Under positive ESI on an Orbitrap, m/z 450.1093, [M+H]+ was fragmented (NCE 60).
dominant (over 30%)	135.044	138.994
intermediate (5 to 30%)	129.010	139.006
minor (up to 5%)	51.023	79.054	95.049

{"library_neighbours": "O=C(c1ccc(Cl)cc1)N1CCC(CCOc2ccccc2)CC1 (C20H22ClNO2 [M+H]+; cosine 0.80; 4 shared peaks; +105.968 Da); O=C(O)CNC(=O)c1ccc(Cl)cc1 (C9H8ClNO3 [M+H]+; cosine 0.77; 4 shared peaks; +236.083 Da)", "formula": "C25H20ClNO5", "precursor_ion": "C25H21ClNO5+", "fragments": "138.994 C7H4ClO+; 135.044 C8H7O2+", "diagnostic_ions": "135.044 = methylenedioxybenzyl or methoxybenzoyl", "groups": "lactam; ketone; alcohol; benzene ring; aryl chloride", "smiles": "CC(C(=O)c1ccc(Cl)cc1)C1(O)C(=O)N(Cc2ccc3c(c2)OCO3)c2ccccc21", "name": "1-(1,3-benzodioxol-5-ylmethyl)-3-[2-(4-chlorophenyl)-1-methyl-2-oxoethyl]-3-hydroxy-1,3-dihydro-2H-indol-2-one"}
